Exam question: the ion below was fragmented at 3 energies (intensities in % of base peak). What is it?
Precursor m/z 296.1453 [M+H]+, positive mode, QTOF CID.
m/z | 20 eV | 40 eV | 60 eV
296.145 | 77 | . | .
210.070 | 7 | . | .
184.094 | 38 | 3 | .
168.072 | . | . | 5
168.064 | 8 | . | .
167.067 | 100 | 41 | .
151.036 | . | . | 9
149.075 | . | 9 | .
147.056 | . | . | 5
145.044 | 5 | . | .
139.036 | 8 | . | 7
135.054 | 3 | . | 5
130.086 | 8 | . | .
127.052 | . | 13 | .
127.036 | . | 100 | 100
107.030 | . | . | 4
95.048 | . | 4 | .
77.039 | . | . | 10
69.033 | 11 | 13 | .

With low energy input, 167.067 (C10H9F2+) is the prominent product ion; with high energy input, 127.036 (C7H5F2+) is.
Q: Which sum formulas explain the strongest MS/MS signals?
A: 184.094 C10H12F2N+; 167.067 C10H9F2+; 127.036 C7H5F2+; 77.039 C6H5+; 69.033 C4H5O+
Q: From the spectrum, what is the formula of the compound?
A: C16H19F2NO2
Q: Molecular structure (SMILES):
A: C1CC1C(NC(=O)CC1CCOC1)c1cc(F)ccc1F
Q: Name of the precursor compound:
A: N-[cyclopropyl(2,5-difluorophenyl)methyl]-2-(oxolan-3-yl)acetamide
